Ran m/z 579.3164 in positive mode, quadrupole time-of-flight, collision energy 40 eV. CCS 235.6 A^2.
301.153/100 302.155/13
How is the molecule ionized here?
[2M+Na]+
Composition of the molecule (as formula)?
C15H22N2O3
Fragment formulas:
301.153 C15H22N2NaO3+
